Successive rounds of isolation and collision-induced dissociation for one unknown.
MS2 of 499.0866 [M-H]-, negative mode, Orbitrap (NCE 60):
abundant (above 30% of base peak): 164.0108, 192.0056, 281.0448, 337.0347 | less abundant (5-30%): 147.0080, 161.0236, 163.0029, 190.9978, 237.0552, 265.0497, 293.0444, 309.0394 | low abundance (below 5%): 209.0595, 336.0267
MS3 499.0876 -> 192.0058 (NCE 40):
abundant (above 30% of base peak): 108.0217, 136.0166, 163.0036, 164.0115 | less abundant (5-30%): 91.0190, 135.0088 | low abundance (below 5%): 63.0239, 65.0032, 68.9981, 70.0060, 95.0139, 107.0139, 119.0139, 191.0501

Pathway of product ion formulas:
C24H19O12- -(C15H15O7)-> C9H4O5-
{"formula": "C24H20O12", "class": "Phenylpropanoids and polyketides > Coumarins and derivatives", "np_class": "Shikimates and Phenylpropanoids / Coumarins", "smiles": "O=c1ccc2ccc(Oc3cc4cc(O)c(OC5OC(CO)C(O)C(O)C5O)cc4oc3=O)cc2o1", "name": "demethyldaphnoretin-7-O-glucoside"}
